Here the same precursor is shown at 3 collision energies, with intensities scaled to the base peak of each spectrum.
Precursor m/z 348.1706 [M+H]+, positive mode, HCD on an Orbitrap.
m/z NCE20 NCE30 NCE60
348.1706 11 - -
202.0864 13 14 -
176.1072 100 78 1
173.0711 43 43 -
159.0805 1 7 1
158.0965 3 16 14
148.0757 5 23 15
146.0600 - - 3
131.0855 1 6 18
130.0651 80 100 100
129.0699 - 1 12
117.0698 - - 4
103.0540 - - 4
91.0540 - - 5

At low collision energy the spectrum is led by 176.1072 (C11H14NO+); at high energy, 130.0651 (C9H8N+) takes over.
1. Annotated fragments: 202.0864 C12H12NO2+; 176.1072 C11H14NO+; 173.0711 C10H9N2O+; 158.0965 C11H12N+; 148.0757 C9H10NO+; 131.0855 C10H11+; 130.0651 C9H8N+; 129.0699 C10H9+
2. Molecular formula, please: C21H21N3O2
3. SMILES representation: O=C(NCc1cccc2cc[nH]c12)N1CCC2(C1)OCc1ccccc12
